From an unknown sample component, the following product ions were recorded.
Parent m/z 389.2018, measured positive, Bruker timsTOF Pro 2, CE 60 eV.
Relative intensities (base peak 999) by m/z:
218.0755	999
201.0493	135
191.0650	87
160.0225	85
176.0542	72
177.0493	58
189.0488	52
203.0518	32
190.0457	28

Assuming [M+H]+, subtracting the adduct gives 389.2018 - 1.0073 = 388.1945 Da for the neutral.
84 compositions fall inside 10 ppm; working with C20H28N4O2S (+3.2 ppm; RDBE 9).
Given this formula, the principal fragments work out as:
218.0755 C11H12N3S+, loss of C9H17NO2
201.0493 C11H9N2S+, loss of C9H20N2O2
191.0650 C10H11N2S+, loss of C10H18N2O2
189.0488 C10H9N2S+, loss of C10H20N2O2
Substructures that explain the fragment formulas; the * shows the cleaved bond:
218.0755 *Cc1nc(N)c2c3c(sc2n1)CCCC3
201.0493 *Cc1nc(*)c2c3c(sc2n1)CCCC3
191.0650 *c1nc(*)c2c3c(sc2n1)CCCC3
189.0488 *c1nc(*)c2c3c(sc2n1)CCCC3
Confirmed: Nc1nc(CN2CCOC3(CCOCC3)CC2)nc2sc3c(c12)CCCC3 (C20H28N4O2S).
